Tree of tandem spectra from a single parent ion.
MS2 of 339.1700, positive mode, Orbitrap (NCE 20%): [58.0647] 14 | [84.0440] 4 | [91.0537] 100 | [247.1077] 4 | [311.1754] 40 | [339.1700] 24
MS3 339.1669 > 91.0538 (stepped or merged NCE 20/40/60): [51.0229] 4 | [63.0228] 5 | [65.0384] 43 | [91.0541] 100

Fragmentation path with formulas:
C20H23N2O3+ -(C13H16N2O3)-> C7H7+
ADDUCT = [M+H]+
FORMULA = C20H22N2O3
SMILES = CCOc1ccc(N2C(=O)CC(N(C)Cc3ccccc3)C2=O)cc1
